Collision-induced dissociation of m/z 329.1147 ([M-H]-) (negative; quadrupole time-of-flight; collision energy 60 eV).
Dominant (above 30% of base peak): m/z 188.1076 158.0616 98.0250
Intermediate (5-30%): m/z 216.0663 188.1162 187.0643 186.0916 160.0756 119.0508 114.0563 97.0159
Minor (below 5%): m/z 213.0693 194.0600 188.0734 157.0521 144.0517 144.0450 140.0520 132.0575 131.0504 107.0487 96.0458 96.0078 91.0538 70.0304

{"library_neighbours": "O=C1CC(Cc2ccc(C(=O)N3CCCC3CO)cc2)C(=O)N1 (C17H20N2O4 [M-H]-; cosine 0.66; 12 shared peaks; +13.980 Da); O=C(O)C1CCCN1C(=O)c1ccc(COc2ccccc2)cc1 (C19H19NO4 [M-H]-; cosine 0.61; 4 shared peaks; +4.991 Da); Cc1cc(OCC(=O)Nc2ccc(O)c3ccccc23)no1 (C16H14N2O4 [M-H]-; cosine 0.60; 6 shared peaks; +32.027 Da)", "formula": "C17H18N2O5", "fragments": "188.1076 C12H14NO-, 158.0616 C10H8NO-, 98.0250 C4H4NO2-", "name": "1-{4-[(2,5-dioxopyrrolidin-3-yl)methyl]benzoyl}pyrrolidine-2-carboxylic acid", "smiles": "O=C1CC(Cc2ccc(C(=O)N3CCCC3C(=O)O)cc2)C(=O)N1"}
